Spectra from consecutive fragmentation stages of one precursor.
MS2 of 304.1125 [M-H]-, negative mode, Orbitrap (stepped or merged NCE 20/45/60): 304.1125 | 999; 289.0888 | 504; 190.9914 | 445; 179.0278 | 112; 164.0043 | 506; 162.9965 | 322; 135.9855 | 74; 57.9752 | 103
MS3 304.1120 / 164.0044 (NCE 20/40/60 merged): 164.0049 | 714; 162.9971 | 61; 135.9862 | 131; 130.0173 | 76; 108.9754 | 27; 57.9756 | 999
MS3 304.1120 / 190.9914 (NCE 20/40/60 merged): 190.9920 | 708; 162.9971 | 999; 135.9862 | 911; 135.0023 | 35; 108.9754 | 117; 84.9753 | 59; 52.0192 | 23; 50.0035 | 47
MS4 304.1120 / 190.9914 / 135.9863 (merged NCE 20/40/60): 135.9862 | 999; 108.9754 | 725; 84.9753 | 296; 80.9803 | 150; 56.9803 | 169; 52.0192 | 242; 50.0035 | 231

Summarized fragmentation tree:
C15H18N3O2S-, minus C8H14NO gives C7H4N2OS-
C15H18N3O2S-, minus C7H15N gives C8H3N2O2S-, minus C2HNO gives C6H2NOS-
Elemental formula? C15H19N3O2S. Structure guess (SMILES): COc1ccc2nc(NC(=O)CC3CCNCC3)sc2c1. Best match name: N-(6-methoxy-1,3-benzothiazol-2-yl)-2-(piperidin-4-yl)acetamide.
